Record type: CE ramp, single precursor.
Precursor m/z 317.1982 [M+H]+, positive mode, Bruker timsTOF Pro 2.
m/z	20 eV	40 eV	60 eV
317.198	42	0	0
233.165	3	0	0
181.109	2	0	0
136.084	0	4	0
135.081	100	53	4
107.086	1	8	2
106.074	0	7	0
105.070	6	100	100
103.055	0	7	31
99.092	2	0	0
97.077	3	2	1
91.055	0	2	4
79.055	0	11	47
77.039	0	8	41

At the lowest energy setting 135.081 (C9H11O+) is the base peak; at the highest, 105.070 (C8H9+) is.
Question: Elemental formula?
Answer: C17H24N4O2
Question: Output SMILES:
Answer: COc1ccc(C)cc1CN1CCN(Cc2noc(C)n2)CC1
